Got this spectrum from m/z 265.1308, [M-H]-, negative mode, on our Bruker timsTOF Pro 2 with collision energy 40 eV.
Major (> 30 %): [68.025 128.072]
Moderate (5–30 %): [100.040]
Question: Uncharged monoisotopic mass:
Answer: 266.1379
Question: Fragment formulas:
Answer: 128.072 C6H10NO2-; 100.040 C4H6NO2-; 68.025 C2H2N3-
Question: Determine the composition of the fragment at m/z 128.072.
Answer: C6H10NO2-
Question: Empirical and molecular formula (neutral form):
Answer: C12H18N4O3
Question: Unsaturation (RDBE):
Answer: 6
Question: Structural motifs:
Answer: carboxylic acid; amide
Question: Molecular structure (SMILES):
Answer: O=C(O)CN(C(=O)CCCn1cncn1)C1CCC1
Question: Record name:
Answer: 2-[N-cyclobutyl-4-(1H-1,2,4-triazol-1-yl)butanamido]acetic acid
